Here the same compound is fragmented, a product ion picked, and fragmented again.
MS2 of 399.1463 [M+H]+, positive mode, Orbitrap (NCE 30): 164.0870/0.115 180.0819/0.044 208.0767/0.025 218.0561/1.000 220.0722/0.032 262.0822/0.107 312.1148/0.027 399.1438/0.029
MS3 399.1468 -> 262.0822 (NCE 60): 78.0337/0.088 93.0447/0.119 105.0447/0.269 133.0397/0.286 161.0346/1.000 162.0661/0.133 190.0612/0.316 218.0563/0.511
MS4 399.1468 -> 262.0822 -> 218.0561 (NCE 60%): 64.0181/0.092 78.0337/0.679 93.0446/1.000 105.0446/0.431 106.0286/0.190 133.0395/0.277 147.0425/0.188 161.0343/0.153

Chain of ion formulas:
C20H20FN4O4+ -(C8H8FN)-> C12H12N3O4+ -(C2H4O)-> C10H8N3O3+
- What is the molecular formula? C20H19FN4O4
- What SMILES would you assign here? Cn1c(=O)c2cc(C(=O)N3CCOC(c4ccccc4F)C3)cnc2n(C)c1=O
